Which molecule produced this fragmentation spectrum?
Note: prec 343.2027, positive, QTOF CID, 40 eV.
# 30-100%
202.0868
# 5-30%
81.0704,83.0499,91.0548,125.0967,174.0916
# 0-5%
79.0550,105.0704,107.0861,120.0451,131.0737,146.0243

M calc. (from [M+H]+): 343.2027 - 1.0073 = 342.1954 Da
With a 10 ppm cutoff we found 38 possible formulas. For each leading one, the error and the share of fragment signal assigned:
C20H26N2O3 +3.2 ppm, 92%
C10H24F2N8O3 +4.3 ppm, 86%
C12H30N4O5S +5.1 ppm, 55%
C15H27ClN6O +5.7 ppm, 90%
Coverage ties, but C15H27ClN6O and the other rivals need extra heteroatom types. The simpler C20H26N2O3 is right (+3.2 ppm; RDBE 9).
Diagnostic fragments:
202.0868 C12H12NO2+, loss of C8H15NO
174.0916 C11H12NO+, loss of C9H15NO2
125.0967 C8H13O+, loss of C12H14N2O2
83.0499 C5H7O+, loss of C15H20N2O2
81.0704 C6H9+, loss of C14H18N2O3
Substructure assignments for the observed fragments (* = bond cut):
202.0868 *C(=O)c1cccc(NC(=O)C2CC2C)c1
174.0916 *c1cccc(NC(=O)C2CC2C)c1
125.0967 *C1(C)CCOC1C1CC1
83.0499 *C(=O)C1CC1C
Spectrum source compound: c1cc(NC(=O)C2CC2C)cc(C(=O)NC2(C)CCOC2C2CC2)c1, C20H26N2O3.
